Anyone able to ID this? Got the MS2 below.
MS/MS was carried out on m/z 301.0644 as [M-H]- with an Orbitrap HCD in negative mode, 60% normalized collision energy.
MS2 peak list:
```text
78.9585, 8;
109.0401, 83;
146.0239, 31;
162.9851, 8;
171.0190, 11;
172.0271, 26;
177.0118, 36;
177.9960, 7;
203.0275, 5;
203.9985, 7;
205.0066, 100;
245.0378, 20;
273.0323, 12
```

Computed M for [M-H]-: 301.0644 + 1.0073 = 302.0717
Entry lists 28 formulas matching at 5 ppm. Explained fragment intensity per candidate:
C9H15N6O2PS +0.6 ppm, 94%
C8H11FN8O2S +2.3 ppm, 94%
C15H14N2O3S -2.8 ppm, 98%
C7H16ClFN6O2S -3.7 ppm, 98%
Rather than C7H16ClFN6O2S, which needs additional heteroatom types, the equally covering C15H14N2O3S is selected (-2.8 ppm, RDBE 10).
Annotated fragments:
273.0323 C13H9N2O3S-, loss of ethylene (C2H4)
245.0378 C12H9N2O2S-, loss of C3H4O
205.0066 C9H5N2O2S-, loss of C6H8O
203.9985 C9H4N2O2S-, loss of C6H9O
203.0275 C10H7N2OS-, loss of C5H6O2
177.0118 C8H5N2OS-, loss of C7H8O2
Confirmed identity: N-[4-(2,3-dihydro-1,4-benzodioxin-6-yl)-1,3-thiazol-2-yl]cyclopropanecarboxamide, C15H14N2O3S, c1(-c2csc(NC(=O)C3CC3)n2)ccc2c(c1)OCCO2
